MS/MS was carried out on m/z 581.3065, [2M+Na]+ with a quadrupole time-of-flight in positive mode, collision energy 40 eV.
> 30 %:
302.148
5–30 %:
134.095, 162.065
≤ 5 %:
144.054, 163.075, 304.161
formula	C14H21N3O3
groups	carboxylic acid; amide; pyrazole
smiles	C1(NC(=O)c2cnn(C)c2C)(C(=O)O)CCCCCC1
